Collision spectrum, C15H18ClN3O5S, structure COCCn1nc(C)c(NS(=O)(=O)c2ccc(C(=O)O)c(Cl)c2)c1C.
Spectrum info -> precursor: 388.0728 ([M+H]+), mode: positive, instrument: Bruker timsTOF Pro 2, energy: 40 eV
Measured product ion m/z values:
**DOMINANT (30-100%)** 83.061	97.077 [C5H9N2+]	100.076	124.088 [C6H10N3+]	128.095	168.114 [C8H14N3O+]
**INTERMEDIATE (5-30%)** 69.046	86.061	95.061 [C5H7N2+]	96.069 [C5H8N2+]	107.061	110.072 [C5H8N3+]	111.080	122.072 [C6H8N3+]	136.088 [C7H10N3+]	137.095
